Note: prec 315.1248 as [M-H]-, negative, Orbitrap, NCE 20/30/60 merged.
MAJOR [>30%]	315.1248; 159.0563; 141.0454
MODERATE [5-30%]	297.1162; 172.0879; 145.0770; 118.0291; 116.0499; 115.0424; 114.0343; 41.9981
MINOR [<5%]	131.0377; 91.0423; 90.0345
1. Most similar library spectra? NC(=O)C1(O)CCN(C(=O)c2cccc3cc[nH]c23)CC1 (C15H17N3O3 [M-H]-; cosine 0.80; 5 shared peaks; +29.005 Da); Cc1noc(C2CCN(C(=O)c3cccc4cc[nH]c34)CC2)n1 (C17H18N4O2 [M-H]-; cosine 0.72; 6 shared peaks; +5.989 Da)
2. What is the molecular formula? C19H16N4O
3. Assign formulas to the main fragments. 159.0563 C9H7N2O-, 145.0770 C9H9N2-, 141.0454 C9H5N2-, 115.0424 C8H5N-, 41.9981 CNO-
4. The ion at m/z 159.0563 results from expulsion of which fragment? C10H8N2
5. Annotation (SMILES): N(N=Cc1cn(C)c2ccccc12)C(=O)c1cccc2cc[nH]c12
6. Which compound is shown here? 1h-indole-7-carboxylic acid,[(1-methyl-1h-indol-3-yl)methylene]hydrazide
